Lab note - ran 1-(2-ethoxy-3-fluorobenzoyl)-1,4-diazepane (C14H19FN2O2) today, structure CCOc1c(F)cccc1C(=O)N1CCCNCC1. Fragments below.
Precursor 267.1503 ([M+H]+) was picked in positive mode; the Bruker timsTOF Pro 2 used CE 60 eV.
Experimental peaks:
Product m/z | INTENSITY | assignment
83.030 | 100 | C5H4F+
91.055 | 9 | 
95.030 | 3 | C6H4F+
101.039 | 3 | C8H5+
109.045 | 7 | C7H6F+
111.025 | 36 | C6H4FO+
139.021 | 80 | C7H4FO2+
149.041 | 7 | C9H6FO+
